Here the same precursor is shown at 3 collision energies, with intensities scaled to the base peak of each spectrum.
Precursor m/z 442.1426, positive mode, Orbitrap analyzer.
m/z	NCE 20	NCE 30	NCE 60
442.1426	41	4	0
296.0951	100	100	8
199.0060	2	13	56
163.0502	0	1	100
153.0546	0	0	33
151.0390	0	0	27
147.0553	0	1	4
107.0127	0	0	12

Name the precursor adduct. [M+H]+
Major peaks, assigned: 296.0951 C14H18NO4S+, 199.0060 C8H7O4S+, 107.0127 C6H3O2+
Based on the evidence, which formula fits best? C22H23N3O5S
Which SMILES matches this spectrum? O=c1c2ccccc2ncn1CC1CCN(S(=O)(=O)c2ccc3c(c2)OCCO3)CC1
